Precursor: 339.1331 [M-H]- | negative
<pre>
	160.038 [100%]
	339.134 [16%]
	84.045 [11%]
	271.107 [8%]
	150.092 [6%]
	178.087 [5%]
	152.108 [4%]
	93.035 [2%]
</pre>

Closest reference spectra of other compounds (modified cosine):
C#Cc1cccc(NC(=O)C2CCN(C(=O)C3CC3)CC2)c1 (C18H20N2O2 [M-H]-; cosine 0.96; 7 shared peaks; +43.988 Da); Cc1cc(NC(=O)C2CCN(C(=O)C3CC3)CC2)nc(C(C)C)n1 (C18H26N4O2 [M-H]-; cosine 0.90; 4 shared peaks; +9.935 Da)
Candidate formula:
C17H19F3N2O2
Main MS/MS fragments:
271.107 C13H14F3N2O-; 160.038 C7H5F3N-; 84.045 C4H6NO-
SMILES:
O=C(Nc1cccc(C(F)(F)F)c1)C1CCN(C(=O)C2CC2)CC1
Instrument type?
Bruker timsTOF Pro 2
Energy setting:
40 eV
Collision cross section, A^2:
183.0
